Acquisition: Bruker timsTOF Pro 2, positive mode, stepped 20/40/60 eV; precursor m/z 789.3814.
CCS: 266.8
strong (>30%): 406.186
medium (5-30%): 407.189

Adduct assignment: [2M+Na]+
Molecular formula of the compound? C20H25N5O3
Which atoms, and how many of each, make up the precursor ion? C40H50N10NaO6+
